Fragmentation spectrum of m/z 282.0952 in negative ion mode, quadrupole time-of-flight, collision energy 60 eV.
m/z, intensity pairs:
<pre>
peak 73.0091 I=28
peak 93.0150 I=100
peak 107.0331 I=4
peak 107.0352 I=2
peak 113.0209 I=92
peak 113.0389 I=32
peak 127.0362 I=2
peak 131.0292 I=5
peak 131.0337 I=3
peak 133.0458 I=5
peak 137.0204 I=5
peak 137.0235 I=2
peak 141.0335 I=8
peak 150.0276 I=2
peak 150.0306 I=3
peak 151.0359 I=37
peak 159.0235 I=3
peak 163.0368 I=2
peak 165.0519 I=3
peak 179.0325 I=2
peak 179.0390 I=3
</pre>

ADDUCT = [M-H]-
FORMULA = C14H15F2NO3
SMILES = CCN(CC(=O)O)C(=O)C1CC1c1ccc(F)c(F)c1
